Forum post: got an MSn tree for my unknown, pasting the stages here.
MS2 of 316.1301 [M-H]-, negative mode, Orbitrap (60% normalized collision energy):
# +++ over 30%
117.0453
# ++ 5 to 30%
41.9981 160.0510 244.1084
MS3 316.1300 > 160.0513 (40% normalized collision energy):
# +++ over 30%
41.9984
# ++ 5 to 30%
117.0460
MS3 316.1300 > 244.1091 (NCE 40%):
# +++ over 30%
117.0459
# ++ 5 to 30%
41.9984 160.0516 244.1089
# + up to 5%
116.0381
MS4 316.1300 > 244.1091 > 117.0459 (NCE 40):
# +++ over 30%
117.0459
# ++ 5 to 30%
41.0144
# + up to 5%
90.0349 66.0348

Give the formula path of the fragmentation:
C16H18N3O4- -(C8H12O3)-> C8H6N3O-
C16H18N3O4- -(C3H4O2)-> C13H14N3O2- -(C6H9NO2)-> C7H5N2-
{"formula": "C16H19N3O4", "smiles": "O=C(O)CCN(CC1CCCO1)C(=O)c1ccc2[nH]ncc2c1"}
